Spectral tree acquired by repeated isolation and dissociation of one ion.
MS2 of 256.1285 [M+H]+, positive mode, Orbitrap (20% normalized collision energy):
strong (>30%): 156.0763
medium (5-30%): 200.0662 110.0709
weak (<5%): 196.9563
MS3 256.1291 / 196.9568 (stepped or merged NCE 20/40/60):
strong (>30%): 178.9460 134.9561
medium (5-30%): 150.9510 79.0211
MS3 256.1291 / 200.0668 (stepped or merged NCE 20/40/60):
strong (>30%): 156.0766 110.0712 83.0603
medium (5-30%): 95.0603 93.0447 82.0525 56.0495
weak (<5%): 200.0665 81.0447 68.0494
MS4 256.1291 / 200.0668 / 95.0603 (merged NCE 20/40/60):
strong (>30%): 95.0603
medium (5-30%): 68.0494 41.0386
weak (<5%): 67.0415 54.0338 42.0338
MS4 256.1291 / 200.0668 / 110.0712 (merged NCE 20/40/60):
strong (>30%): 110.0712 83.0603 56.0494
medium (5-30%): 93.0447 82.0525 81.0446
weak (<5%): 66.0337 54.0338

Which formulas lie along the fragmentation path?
C11H18N3O4+, minus C4H8 gives C7H10N3O4+, minus C2H3NO4 gives C5H7N2+
C11H18N3O4+, minus C4H8 gives C7H10N3O4+, minus C2H2O4 gives C5H8N3+
formula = C11H17N3O4
class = Carboxylic acids and derivatives / Amino acids, peptides, and analogues
smiles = CC(C)(C)OC(=O)NC(Cc1cnc[nH]1)C(=O)O
name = Boc-His-OH
